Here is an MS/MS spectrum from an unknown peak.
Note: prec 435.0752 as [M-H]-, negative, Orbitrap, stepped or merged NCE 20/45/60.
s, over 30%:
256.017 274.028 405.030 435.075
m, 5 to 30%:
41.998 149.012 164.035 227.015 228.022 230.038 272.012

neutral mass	436.0826
precursor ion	C23H16ClN2O5-
fragments	405.030 C21H10ClN2O5-; 256.017 C14H7ClNO2-; 230.038 C13H9ClNO-; 164.035 C8H6NO3-; 41.998 CNO-
diagnostic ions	41.998 = cyanate
formula	C23H17ClN2O5
rdbe	16
groups	amide, imide, methoxy, benzene ring, aryl chloride
name	2-(4-chlorophenyl)-N-(2,5-dimethoxyphenyl)-1,3-dioxo-2,3-dihydro-1H-isoindole-5-carboxamide
smiles	COc1ccc(OC)c(NC(=O)c2ccc3c(c2)C(=O)N(c2ccc(Cl)cc2)C3=O)c1
